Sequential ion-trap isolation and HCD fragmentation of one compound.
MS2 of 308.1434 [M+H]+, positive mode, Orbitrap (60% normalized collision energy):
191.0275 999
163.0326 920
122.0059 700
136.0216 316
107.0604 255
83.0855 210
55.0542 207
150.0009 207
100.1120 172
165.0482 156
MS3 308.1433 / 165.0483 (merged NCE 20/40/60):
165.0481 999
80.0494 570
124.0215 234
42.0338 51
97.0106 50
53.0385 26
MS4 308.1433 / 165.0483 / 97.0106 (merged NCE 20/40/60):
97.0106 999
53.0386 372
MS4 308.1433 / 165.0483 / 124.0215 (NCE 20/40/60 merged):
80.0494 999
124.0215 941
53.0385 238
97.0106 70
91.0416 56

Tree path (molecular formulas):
C15H22N3O2S+, minus C7H13NO2 gives C8H9N2S+, minus C2H3N gives C6H6NS+
FORMULA	C15H21N3O2S
SMILES	Cc1nc(-c2c[nH]c(C(=O)NC(C)(C)C(C)(C)O)c2)cs1
